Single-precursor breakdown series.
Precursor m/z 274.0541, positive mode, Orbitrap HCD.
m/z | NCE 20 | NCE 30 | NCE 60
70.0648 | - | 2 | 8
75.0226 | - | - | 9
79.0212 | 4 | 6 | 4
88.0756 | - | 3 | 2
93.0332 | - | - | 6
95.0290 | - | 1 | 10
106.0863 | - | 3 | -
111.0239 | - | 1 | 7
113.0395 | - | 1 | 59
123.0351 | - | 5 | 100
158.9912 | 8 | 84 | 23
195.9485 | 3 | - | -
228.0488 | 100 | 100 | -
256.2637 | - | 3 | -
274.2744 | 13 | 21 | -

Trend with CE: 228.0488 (C10H11FNO2S+) dominant early, 123.0351 (C3H9NO2S+) dominant late.
Q: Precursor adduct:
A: [M+H]+
Q: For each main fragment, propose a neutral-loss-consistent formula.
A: 228.0488 C10H11FNO2S+, 158.9912 C6H4FO2S+, 123.0351 C3H9NO2S+, 95.0290 C6H4F+
Q: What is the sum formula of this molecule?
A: C11H12FNO4S
Q: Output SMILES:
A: O=C(O)C1CCCN1S(=O)(=O)c1ccccc1F
